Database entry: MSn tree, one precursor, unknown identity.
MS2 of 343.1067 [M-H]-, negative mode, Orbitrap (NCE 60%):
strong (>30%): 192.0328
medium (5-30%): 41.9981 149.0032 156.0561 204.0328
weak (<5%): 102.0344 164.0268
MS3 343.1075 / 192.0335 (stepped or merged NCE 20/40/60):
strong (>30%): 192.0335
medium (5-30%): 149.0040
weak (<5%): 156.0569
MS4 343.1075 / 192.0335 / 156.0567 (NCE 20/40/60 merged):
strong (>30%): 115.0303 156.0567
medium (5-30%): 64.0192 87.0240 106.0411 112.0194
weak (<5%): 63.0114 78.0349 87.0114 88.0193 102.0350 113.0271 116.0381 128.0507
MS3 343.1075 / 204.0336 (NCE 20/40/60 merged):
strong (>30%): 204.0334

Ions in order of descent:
C16H16ClN6O-, minus C7H9N3O gives C9H7ClN3-, minus ClH gives C9H6N3-
C16H16ClN6O-, minus C6H9N3O gives C10H7ClN3-
FORMULA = C16H17ClN6O
SMILES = Cn1cc(C(=O)NCCc2nc(-c3ccc(Cl)cc3)n[nH]2)c(C)n1
